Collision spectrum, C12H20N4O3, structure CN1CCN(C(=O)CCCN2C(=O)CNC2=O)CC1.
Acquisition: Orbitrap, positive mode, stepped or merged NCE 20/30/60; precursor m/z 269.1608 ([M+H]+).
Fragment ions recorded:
dominant [30-100%]: m/z 101.1071 [C5H13N2+] 269.1607 [C12H21N4O3+]
intermediate [5-30%]: m/z 58.0649 [C3H8N+] 70.0648 [C4H8N+] 85.0392 [C3H5N2O+] 99.0913 [C5H11N2+] 113.0342 [C4H5N2O2+] 113.0705 [C5H9N2O+] 126.0547 [C6H8NO2+] 141.0656 [C6H9N2O2+] 169.0607 [C7H9N2O3+] 226.1185 [C10H16N3O3+]
minor [0-5%]: m/z 42.0337 [C2H4N+] 44.0493 [C2H6N+] 69.0331 [C4H5O+] 86.0597 [C4H8NO+]
